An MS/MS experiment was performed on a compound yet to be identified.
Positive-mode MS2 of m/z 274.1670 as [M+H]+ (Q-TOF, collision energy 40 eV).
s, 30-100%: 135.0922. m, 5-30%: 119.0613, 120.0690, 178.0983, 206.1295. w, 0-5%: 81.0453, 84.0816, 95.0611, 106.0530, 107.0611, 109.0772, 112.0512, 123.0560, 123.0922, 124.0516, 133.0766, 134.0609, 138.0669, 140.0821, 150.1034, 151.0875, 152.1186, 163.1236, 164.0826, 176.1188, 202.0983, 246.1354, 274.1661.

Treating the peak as [M+H]+ leaves a neutral of 274.1670 - 1.0073 = 273.1597 Da.
Considering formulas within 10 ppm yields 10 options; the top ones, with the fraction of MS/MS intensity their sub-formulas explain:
C11H20FN5O2 -1.4 ppm, 71%
C6H21ClFN9 +1.7 ppm, 67%
C14H19N5O +2.8 ppm, 97%
C12H24N3O2P -3.3 ppm, 76%
C11H23N5OS -9.5 ppm, 70%
The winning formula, C14H19N5O, shows a +2.8 ppm deviation and RDBE 8.
Explained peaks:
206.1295 C11H16N3O+, loss of C3H4N2
178.0983 C9H12N3O+, loss of C5H8N2
176.1188 C10H14N3+, loss of C4H6N2O
135.0922 C8H11N2+, loss of C6H9N3O
133.0766 C8H9N2+, loss of C6H11N3O
120.0690 C7H8N2+, loss of C7H12N3O
119.0613 C7H7N2+, loss of C7H13N3O
81.0453 C4H5N2+, loss of C10H15N3O
Substructure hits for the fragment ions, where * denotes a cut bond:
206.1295 *C1CCCN(c2cc(OCC)ncn2)C1
135.0922 *CCCC(C*)c1ncc[nH]1
133.0766 *CCCC(C*)c1ncc[nH]1
81.0453 *C(*)c1ncc[nH]1
Confirmed: c1(C2CCCN(c3cc(OCC)ncn3)C2)ncc[nH]1 (C14H19N5O).
